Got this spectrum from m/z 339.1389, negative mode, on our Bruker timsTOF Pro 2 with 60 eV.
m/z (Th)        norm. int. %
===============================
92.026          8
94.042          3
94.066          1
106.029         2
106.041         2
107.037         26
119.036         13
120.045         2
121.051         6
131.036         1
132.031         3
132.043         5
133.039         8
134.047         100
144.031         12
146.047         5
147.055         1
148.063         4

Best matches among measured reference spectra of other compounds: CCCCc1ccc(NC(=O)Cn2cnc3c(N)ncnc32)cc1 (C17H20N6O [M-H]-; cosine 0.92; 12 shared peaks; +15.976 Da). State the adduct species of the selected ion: [M-H]-. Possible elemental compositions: C14H18F2N6O2 (+0.7 ppm), C11H22ClF5N4 (+2.5 ppm), C15H29ClO4S (-3.9 ppm), C11H25ClN6O2S (+4.0 ppm), C17H17FN6O (+4.1 ppm); 59 CHNOPSFCl formulas within 10 ppm. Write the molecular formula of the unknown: C14H18F2N6O2. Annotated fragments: 144.031 C6H2N5-; 134.047 C5H4N5-; 119.036 C5H3N4-. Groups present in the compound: amide, alcohol, imidazole, pyrimidine. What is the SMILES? C(C(=O)NC(CCO)C1CC(F)(F)C1)n1cnc2c(N)ncnc21.
